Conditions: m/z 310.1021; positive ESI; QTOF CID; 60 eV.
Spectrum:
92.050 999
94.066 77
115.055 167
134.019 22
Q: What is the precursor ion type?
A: [M+H]+
Q: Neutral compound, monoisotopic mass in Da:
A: 309.0936
Q: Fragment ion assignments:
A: 94.066 C6H8N+, 92.050 C6H6N+
Q: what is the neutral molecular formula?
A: C17H15N3OS
Q: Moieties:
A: amide; benzene ring; pyridine; thiazole
Q: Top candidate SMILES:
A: Cc1cccc(C(=O)Nc2nc(C)c(-c3ccccc3)s2)n1
